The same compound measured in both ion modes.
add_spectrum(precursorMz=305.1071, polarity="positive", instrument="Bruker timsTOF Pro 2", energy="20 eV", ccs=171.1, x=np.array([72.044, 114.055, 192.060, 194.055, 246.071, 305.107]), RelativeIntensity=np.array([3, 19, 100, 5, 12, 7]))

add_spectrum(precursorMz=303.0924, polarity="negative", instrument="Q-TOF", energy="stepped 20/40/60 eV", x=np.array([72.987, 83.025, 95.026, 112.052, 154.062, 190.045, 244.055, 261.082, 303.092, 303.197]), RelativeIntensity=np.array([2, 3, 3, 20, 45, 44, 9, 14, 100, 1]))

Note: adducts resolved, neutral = 304.0998 from 305.1071 as [M+H]+; 304.0997 from 303.0924 as [M-H]-.
1. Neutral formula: C14H16N4O2S
2. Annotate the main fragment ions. from the [M+H]+ precursor, 246.071 C12H12N3OS+; 192.060 C9H10N3S+; 114.055 C5H8NO2+
3. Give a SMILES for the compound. CC(=O)NCCC(=O)Nc1nnc(Cc2ccccc2)s1
